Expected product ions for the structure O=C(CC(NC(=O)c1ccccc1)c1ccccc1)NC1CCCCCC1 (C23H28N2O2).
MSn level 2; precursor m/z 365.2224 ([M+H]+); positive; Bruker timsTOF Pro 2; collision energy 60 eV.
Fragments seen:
tall (above 30% of base peak):
77.039 [C6H5+], 103.055 [C8H7+], 105.034 [C7H5O+], 131.050 [C9H7O+]
medium (5-30%):
79.054 [C6H7+], 97.101 [C7H13+], 105.071 [C8H9+]
short (below 5%):
91.055 [C7H7+], 106.068, 112.113 [C7H14N+], 122.061 [C7H8NO+]
CCS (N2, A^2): 200.5
